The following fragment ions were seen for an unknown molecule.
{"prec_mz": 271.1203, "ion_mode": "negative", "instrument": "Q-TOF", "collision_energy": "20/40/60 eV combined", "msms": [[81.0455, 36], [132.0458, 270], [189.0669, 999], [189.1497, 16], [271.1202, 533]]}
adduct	[M-H]-
formula	C14H16N4O2
smiles	CNC(=O)c1ccc(C)c(NC(=O)c2ccnn2C)c1
